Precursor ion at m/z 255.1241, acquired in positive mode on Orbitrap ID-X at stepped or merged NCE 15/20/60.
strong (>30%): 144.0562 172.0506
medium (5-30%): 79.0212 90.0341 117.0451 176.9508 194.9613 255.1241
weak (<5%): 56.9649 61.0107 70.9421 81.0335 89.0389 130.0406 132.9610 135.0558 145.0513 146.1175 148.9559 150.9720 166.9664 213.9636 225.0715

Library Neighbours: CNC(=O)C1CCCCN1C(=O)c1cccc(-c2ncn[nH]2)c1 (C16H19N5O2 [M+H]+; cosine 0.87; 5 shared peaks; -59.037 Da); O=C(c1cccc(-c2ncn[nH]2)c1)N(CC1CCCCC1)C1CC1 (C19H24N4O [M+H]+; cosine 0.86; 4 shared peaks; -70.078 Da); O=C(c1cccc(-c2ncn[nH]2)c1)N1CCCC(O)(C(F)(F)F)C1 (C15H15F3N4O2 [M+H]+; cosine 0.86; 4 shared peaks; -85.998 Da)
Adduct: [M+H-H2O]+
Candidate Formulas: C14H16N4O2 (+0.2 ppm), C6H18ClFN8O (-0.8 ppm), C10H21FO7 (+0.9 ppm), C11H20ClF3N2 (+2.5 ppm), C11H17FN4O3 (-4.0 ppm); 9 CHNOPSFCl formulas within 5 ppm
Formula: C14H16N4O2
Groups: carboxylic acid, tertiary amine, benzene ring
Smiles: n1(C)cc(CN2Cc3ccccc3CC2C(=O)O)nn1
